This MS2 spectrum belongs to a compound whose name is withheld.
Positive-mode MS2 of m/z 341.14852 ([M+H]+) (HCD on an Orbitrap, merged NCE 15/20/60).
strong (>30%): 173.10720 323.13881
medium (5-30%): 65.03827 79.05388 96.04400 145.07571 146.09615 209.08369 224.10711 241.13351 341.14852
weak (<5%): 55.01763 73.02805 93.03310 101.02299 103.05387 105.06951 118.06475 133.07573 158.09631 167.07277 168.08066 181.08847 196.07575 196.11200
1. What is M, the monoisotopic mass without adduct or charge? 340.1423
2. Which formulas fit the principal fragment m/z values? 323.13881 C19H19N2O3+; 241.13351 C15H17N2O+; 224.10711 C15H14NO+; 173.10720 C11H13N2+; 145.07571 C9H9N2+
3. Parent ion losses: H2O (water) to 323.13881
4. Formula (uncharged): C19H20N2O4
5. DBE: 11
6. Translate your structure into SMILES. CCc1ccc(C2CC(c3ccco3)=NN2C(=O)CCC(=O)O)cc1
